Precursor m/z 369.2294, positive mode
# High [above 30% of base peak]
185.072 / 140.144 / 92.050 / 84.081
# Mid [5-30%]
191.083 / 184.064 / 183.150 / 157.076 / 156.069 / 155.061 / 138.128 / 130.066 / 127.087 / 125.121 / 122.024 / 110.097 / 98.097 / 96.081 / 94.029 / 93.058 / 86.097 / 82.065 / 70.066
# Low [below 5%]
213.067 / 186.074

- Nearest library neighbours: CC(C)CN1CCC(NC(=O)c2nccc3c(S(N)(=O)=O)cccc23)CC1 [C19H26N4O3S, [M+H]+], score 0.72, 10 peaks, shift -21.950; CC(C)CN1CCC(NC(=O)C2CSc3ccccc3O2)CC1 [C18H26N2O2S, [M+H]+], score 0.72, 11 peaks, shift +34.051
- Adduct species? [M+H]+
- Possible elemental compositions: C14H28N10S (+0.6 ppm), C21H28N4O2 (+2.4 ppm), C17H33FO7 (+3.0 ppm), C18H32N4O2S (-6.7 ppm), C19H27F3N4 (+9.1 ppm); 40 CHNOPSFCl formulas within 10 ppm
- Composition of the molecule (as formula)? C21H28N4O2
- What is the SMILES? C1CC(NC(=O)c2ncccc2OCc2ccncc2)CCN1CC(C)C
- Instrument: Bruker timsTOF Pro 2
- Which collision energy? 60 eV
- CCS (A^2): 188.7
